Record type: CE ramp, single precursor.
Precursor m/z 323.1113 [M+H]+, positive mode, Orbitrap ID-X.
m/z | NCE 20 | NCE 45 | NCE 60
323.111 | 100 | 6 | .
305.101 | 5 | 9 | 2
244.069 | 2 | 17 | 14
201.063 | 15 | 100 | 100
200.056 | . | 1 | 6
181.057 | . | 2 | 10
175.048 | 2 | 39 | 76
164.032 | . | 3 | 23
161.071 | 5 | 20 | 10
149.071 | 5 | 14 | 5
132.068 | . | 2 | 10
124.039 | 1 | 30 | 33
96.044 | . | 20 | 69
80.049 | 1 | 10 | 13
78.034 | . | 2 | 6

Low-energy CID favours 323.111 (C15H14F3N4O+), whereas high-energy CID favours 201.063 (C9H8F3N2+).
1. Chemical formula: C15H13F3N4O
2. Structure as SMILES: O=C(NC1CN(c2cc(C(F)(F)F)ccn2)C1)c1ccccn1
